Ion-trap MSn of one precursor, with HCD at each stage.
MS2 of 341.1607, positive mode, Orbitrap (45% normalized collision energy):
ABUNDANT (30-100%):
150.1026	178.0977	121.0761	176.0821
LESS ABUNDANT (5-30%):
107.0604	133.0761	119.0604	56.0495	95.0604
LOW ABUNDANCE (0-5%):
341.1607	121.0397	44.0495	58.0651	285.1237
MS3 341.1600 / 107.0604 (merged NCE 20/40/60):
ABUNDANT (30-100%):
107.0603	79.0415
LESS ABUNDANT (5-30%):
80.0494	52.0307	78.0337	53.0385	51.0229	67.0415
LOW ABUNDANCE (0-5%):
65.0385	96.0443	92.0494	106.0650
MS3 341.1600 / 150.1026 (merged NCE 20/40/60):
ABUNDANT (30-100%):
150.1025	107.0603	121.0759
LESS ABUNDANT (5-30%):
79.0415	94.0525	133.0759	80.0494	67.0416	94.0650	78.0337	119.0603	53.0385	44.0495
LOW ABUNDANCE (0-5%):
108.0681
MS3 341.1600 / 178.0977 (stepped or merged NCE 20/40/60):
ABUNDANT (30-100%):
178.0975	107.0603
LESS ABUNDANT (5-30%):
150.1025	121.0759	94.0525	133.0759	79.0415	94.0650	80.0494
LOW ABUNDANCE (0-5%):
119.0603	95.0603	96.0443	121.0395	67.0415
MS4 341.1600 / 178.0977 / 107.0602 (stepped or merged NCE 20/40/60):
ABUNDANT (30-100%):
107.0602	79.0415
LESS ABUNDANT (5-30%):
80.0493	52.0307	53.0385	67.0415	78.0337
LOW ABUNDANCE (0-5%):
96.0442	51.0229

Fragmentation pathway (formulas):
C18H21N4O3+, minus C12H14N2O3 gives C6H7N2+
C18H21N4O3+, minus C10H9NO3 gives C8H12N3+
C18H21N4O3+, minus C9H9NO2 gives C9H12N3O+, minus C3H5NO gives C6H7N2+
Adduct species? [M+H]+
Q: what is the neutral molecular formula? C18H20N4O3
Tentative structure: O(CC)c1ccc(NC(=O)N2CCN(c3cccnc3)C(=O)C2)cc1
